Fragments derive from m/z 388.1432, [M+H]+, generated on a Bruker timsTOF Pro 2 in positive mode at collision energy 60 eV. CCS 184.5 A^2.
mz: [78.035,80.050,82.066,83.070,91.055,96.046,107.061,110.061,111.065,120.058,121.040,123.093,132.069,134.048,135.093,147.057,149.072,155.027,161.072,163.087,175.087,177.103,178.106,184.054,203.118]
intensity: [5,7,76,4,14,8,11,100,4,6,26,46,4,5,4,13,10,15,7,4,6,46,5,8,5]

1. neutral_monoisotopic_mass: 387.1350
2. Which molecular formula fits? C20H22ClN3O3
3. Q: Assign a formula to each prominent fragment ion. 123.093 C7H11N2+; 110.061 C6H8NO+; 82.066 C5H8N+
4. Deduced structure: CCN(C(=O)C1CC(=O)N(CCOc2ccccc2Cl)C1)c1cccnc1
